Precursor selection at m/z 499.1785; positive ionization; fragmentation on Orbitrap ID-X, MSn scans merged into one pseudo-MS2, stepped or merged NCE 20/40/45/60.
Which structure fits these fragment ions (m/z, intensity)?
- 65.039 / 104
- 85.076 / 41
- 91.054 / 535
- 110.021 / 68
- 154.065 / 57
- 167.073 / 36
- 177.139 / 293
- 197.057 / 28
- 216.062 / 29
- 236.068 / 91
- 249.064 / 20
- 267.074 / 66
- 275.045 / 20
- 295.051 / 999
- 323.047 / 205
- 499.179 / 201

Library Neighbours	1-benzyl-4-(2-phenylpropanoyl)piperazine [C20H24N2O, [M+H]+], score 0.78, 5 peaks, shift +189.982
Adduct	[M+H]+
Formula	C26H25F3N4OS
Fragments	323.047 C15H10F3N2OS+; 295.051 C14H10F3N2S+; 177.139 C11H17N2+; 91.054 C7H7+; 85.076 C4H9N2+; 65.039 C5H5+
Smiles	O=C(CSc1nc2c(c(C(F)(F)F)n1)CCc1ccccc1-2)N1CCN(Cc2ccccc2)CC1
